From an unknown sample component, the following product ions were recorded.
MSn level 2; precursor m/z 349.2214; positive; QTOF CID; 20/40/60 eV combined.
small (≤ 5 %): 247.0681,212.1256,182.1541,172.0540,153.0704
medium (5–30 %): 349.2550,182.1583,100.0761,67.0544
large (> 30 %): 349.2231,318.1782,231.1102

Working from [M+Na]+: M = 349.2214 - 22.9892 = 326.2322 Da.
Q: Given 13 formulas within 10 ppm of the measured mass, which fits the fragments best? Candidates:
C9H30N10OS -0.9 ppm, 79%
C16H30N4O3 +1.2 ppm, 84%
C9H27FN10O2 +5.9 ppm, 53%
C14H27FN8 -6.4 ppm, 52%
C12H26N10O +9.4 ppm, 56%
Formula C16H30N4O3 matches the most product ion signal (+1.2 ppm, 4 rings plus double bonds).
Working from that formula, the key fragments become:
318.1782 C15H25N3NaO3+, loss of methylamine (CH5N)
231.1102 C11H16N2NaO2+, loss of C5H14N2O
182.1541 C11H20NO+, loss of C5H10N3NaO2
100.0761 C5H10NO+, loss of C11H20N3NaO2; methylene-morpholinium
67.0544 C5H7+, loss of C11H23N4NaO3
Which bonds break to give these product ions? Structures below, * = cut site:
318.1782 *C(=O)NC(=O)C(C)NCC1(N2CCOCC2)CCCCC1
231.1102 *C(=O)NC(=O)C(C)NCC1(*)CCCCC1
182.1541 *CC1(N2CCOCC2)CCCCC1
67.0544 *CCCCC*
Answer: C16H30N4O3, C1COCCN1C1(CNC(C)C(=O)NC(=O)NC)CCCCC1
Stereochemical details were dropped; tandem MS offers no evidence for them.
